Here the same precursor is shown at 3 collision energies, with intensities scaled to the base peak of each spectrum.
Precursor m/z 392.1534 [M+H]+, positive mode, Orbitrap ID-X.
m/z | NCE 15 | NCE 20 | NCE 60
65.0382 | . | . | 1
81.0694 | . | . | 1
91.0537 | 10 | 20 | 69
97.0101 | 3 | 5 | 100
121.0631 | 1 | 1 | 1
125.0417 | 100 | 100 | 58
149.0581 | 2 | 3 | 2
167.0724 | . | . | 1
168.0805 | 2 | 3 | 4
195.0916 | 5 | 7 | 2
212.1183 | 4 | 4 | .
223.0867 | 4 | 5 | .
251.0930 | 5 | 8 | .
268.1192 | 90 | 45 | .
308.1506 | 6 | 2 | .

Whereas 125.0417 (C7H9S+) is the most intense fragment under gentle conditions, 97.0101 (C5H5S+) prevails under harsh ones.
Fragments: 268.1192 C14H14N5O+; 125.0417 C7H9S+; 97.0101 C5H5S+; 91.0537 C7H7+
Formula: C21H21N5OS
Smiles: C(C)C(NC(=O)c1nnn(Cc2ccccc2)c1-n1cccc1)c1cccs1
